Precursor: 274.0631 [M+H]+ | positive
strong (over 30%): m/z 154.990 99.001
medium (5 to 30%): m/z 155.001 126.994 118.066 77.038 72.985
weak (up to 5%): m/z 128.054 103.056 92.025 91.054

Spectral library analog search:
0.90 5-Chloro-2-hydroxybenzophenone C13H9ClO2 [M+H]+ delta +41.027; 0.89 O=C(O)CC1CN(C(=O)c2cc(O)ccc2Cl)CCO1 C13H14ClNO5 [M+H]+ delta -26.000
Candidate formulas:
C15H12ClNO2 (+0.6 ppm), C12H13ClFNO3 (-3.6 ppm), C9H12F4NO2P (+6.0 ppm); 36 CHNOPSFCl formulas within 10 ppm
Write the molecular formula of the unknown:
C15H12ClNO2
Assigned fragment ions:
154.990 C7H4ClO2+; 126.994 C6H4ClO+; 118.066 C8H8N+; 103.056 C8H7+; 99.001 C5H4Cl+; 91.054 C7H7+; 77.038 C6H5+
What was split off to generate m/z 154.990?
C8H9N
Which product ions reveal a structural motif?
91.054 = benzyl/tropylium, 77.038 = phenyl
Moieties:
amide; phenol; benzene ring; aryl chloride
SMILES:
O=C(c1ccc(O)c(Cl)c1)N1CCc2ccccc21
MS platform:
Bruker timsTOF Pro 2
Collision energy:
60 eV
Collision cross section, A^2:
159.4
